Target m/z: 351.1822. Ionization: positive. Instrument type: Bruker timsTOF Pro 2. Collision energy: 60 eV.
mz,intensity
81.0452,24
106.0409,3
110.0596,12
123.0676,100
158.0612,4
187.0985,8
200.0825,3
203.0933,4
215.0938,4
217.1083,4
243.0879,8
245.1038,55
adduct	[M+H]+
neutral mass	350.1743
precursor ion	C20H23N4O2+
fragments	245.1038 C12H13N4O2+; 187.0985 C10H11N4+; 123.0676 C5H7N4+
formula	C20H22N4O2
rdbe	12
groups	methoxy; aniline nitrogen; benzene ring; pyrimidine
smiles	COc1cc(Cc2cnc(N)nc2N)ccc1OCc1ccc(C)cc1
